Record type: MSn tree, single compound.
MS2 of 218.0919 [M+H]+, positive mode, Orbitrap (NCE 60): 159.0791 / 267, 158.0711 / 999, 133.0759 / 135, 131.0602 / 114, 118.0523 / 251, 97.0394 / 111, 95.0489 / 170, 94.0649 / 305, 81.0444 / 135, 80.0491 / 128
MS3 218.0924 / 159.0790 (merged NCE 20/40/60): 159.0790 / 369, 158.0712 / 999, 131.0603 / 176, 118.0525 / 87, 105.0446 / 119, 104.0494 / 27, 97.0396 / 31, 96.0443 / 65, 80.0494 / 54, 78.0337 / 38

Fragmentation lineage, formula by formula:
C11H12N3O2+, minus C2H3O2 gives C9H9N3+
formula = C11H11N3O2
smiles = OC(=O)c1cc(C)n(-c2ncccn2)c1C
